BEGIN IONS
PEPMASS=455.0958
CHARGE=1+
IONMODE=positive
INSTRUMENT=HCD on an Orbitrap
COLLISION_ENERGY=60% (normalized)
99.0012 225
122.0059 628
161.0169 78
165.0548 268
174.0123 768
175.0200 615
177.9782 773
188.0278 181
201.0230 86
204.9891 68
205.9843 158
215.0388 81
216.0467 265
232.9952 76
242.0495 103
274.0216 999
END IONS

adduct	[M+H]+
neutral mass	454.0882
formula	C20H18N6O3S2
precursor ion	C20H19N6O3S2+
fragments	274.0216 C11H8N5S2+; 215.0388 C10H7N4S+; 201.0230 C9H5N4S+; 165.0548 C9H9O3+; 161.0169 C8H5N2S+
rdbe	15
groups	amide, methoxy, aniline nitrogen, benzene ring
smiles	c1(OC)cccc(OC)c1C(=O)NC(=S)Nc1cccc(-c2nn3c(C)nnc3s2)c1
